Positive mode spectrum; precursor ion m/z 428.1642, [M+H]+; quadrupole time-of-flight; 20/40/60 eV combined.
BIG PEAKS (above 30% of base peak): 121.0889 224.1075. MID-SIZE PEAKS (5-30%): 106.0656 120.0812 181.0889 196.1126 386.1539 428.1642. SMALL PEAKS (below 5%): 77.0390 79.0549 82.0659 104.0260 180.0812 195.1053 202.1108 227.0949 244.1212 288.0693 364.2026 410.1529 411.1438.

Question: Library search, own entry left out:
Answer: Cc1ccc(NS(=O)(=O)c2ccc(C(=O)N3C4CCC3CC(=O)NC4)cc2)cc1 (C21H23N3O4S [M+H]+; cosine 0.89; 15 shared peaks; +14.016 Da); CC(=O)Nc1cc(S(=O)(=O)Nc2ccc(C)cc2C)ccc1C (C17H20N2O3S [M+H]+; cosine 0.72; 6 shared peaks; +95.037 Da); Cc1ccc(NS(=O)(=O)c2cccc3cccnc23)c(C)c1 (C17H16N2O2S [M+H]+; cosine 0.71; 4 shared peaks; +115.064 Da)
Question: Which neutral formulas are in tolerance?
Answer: C22H25N3O4S (+0.8 ppm), C21H28F2NO2PS (+5.3 ppm), C15H26FN3O10 (-7.7 ppm); 167 CHNOPSFCl formulas within 10 ppm
Question: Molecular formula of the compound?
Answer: C22H25N3O4S
Question: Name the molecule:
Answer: N-(3,4-dimethylphenyl)-4-{4-oxo-3,9-diazabicyclo[4.2.1]nonane-9-carbonyl}benzene-1-sulfonamide
Question: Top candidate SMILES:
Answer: O=C(c1ccc(S(=O)(=O)Nc2ccc(C)c(C)c2)cc1)N1C2CCC1CC(=O)NC2
